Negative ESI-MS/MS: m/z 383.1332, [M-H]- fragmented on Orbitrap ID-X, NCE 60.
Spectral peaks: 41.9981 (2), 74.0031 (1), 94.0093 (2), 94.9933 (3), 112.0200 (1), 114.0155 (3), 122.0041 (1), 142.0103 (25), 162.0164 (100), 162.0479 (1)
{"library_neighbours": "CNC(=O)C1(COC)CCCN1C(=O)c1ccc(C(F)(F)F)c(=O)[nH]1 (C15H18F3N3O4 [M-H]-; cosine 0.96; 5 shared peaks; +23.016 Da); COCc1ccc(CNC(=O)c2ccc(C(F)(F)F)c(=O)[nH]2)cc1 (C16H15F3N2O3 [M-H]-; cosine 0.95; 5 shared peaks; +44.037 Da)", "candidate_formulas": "C14H23ClF6N2O (+0.4 ppm), C19H25FO5S (-0.5 ppm), C17H19F3N4O3 (-1.2 ppm), C25H21ClN2 (+3.0 ppm), C16H26F2O6S (-3.5 ppm); 64 CHNOPSFCl formulas within 5 ppm", "formula": "C17H19F3N4O3", "smiles": "c1(C(F)(F)F)cccnc1OCCNC(=O)c1n[nH]c2c1CC(C)OC2C"}
